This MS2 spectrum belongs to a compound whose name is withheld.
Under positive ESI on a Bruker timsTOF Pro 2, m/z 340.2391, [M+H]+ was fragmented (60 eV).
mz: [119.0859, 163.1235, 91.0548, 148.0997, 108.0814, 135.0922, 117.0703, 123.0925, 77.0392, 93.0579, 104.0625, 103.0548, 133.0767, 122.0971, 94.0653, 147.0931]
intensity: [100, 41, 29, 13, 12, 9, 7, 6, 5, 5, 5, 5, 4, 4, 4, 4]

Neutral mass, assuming [M+H]+: 340.2391 - 1.0073 = 339.2318 Da.
Of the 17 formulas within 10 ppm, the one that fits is C21H29N3O (+2.2 ppm, RDBE 9).
Interpreting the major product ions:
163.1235 C10H15N2+, loss of C11H15NO
148.0997 C9H12N2+, loss of C12H18NO
119.0859 C9H11+, loss of C12H19N3O
108.0814 C7H10N+, loss of C14H20N2O
91.0548 C7H7+, loss of C14H23N3O; benzyl/tropylium
Cleaved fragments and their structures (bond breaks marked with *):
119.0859 *Cc1cc(C)ccc1C
Candidate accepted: CCn1cnc2c1CCN(Cc1cc(C)ccc1C)C21CCOCC1, C21H29N3O.
